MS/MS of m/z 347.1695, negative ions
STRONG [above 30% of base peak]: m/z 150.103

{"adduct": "[M-H]-", "formula": "C18H22F2N4O", "groups": "urea, benzene ring, piperidine, imidazole, aryl fluoride", "smiles": "CC(CNC(=O)N1CCC(c2c[nH]cn2)CC1)c1ccc(F)cc1F", "instrument": "Bruker timsTOF Pro 2", "collision_energy": "20 eV", "ccs": "180.2"}
